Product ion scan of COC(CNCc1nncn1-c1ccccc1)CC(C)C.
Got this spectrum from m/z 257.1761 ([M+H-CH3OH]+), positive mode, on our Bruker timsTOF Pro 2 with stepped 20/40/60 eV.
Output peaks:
72.080 = 0.03
77.038 = 0.16
79.053 = 0.02
81.069 = 0.03
91.056 = 0.09
92.052 = 0.02
104.049 = 0.06
112.112 = 0.17
131.060 = 0.06
146.071 = 1.00
158.072 = 0.06
257.176 = 0.79
CCS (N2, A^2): 160.8
